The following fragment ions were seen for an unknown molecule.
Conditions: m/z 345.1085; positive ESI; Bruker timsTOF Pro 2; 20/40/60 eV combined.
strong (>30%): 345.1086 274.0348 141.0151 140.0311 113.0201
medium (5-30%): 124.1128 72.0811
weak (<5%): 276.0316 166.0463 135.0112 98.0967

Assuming [M+H]+, what neutral mass results? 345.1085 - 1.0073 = 344.1012 Da.
Elemental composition C15H18F2N2O3S (+1.8 ppm, RDBE 7), picked from 93 formulas within 10 ppm.
With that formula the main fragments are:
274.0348 C11H10F2NO3S+, loss of pyrrolidine (C4H9N)
141.0151 C7H3F2O+, loss of C8H16N2O2S
140.0311 C7H4F2N+, loss of C8H15NO3S
124.1128 C8H14N+, loss of C7H5F2NO3S
113.0201 C6H3F2+, loss of C9H16N2O3S
72.0811 C4H10N+, loss of C11H9F2NO3S
The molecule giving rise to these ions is O=C(NC1CS(=O)(=O)CC1N1CCCC1)c1ccc(F)c(F)c1 (C15H18F2N2O3S).
